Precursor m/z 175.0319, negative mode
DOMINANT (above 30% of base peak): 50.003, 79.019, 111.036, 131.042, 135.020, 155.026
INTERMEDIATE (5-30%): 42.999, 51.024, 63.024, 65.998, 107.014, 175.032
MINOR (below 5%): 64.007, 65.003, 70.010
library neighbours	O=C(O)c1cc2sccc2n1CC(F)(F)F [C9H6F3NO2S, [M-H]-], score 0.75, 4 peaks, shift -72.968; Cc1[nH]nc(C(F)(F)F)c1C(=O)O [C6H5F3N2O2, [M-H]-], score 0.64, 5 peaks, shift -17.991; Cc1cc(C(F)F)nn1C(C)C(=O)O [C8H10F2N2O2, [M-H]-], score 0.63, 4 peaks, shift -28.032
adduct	[M-H]-
candidate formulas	C11H9Cl (-0.6 ppm), C6H6F2N2O2 (-3.2 ppm), C9H5FN2O (+3.3 ppm)
formula	C6H6F2N2O2
smiles	Cc1[nH]nc(C(F)F)c1C(=O)O
instrument	Orbitrap ID-X, MSn scans merged into one pseudo-MS2
collision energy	merged NCE 15/20/40/60
